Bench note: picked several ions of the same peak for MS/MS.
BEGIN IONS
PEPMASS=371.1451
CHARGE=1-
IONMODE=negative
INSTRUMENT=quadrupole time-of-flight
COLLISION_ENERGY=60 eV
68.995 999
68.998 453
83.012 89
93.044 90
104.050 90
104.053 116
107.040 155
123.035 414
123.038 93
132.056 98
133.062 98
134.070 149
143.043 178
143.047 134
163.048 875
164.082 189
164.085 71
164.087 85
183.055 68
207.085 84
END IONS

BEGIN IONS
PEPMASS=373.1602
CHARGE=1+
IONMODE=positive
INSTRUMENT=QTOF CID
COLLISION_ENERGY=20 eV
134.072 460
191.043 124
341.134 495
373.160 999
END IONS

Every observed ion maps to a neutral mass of 372.1524 from 371.1451 as [M-H]-; 372.1529 from 373.1602 as [M+H]+.
1. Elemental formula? C15H19F3N6O2
2. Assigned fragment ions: from the [M-H]- precursor, 164.082 C8H10N3O-; 163.048 C6H6F3N2-; 143.043 C6H5F2N2-; 123.035 C6H4FN2-; 68.995 CF3-
3. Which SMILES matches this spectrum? COCc1nc2n(n1)CC(NC(=O)c1cn(CC(F)(F)F)nc1C)CC2
